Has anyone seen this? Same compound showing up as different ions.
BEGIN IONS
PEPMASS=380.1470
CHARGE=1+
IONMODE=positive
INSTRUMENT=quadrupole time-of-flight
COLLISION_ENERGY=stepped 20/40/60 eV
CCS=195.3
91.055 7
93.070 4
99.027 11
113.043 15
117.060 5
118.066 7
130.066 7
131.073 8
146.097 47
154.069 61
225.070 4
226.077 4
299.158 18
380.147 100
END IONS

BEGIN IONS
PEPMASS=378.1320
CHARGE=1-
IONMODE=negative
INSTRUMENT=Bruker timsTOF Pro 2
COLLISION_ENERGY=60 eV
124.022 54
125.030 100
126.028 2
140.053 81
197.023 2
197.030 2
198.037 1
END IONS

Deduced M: 379.1397 from 380.1470 as [M+H]+; 379.1393 from 378.1320 as [M-H]-.
- Neutral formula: C18H25N3O2S2
- Which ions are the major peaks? from the [M-H]- precursor, 140.053 C7H10NS-, 125.030 C6H7NS-, 124.022 C6H6NS-
- Canonical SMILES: O=S(=O)(NCc1nc(C(C)(C)C)cs1)c1ccc2c(c1)N(C)CCC2
